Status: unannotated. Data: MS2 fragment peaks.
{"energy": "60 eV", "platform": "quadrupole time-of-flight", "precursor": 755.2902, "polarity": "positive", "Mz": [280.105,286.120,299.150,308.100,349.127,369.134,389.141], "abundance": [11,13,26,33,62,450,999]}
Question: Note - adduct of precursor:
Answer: [2M+Na]+
Question: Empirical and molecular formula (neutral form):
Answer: C17H20F2N4O3
Question: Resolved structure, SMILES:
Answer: CNC(=O)COc1cccc(NC(=O)Cc2c(C)nn(C(F)F)c2C)c1
